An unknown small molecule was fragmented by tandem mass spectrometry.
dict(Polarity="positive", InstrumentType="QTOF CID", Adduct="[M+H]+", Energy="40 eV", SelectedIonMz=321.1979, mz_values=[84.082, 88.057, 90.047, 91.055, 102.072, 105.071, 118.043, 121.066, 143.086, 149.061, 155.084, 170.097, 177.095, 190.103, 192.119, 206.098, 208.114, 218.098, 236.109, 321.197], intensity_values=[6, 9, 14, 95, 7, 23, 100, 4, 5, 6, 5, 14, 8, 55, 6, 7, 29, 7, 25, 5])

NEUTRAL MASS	320.1900
PRECURSOR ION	C18H26FN2O2+
FRAGMENTS	236.109 C13H15FNO2+, 208.114 C12H15FNO+, 190.103 C12H13FN+, 118.043 C5H7FO2+, 91.055 C4H8FO+
NEUTRAL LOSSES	C5H11N (piperidine) to 236.109
FORMULA	C18H25FN2O2
RDBE	7
GROUPS	amide, alcohol, tertiary amine, benzene ring, piperidine, pyrrolidine
SMILES	O=C(c1ccc(CN2CCCCC2)cc1)N1CC(F)CC1CO
